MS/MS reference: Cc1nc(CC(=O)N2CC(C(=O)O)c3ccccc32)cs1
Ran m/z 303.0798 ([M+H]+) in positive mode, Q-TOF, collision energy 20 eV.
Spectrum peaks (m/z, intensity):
> 112.0223 (0.53)
> 118.0660 (0.38)
> 140.0171 (0.54)
> 158.0276 (0.13)
> 164.0712 (0.26)
> 190.0508 (0.07)
> 303.0801 (1.00)
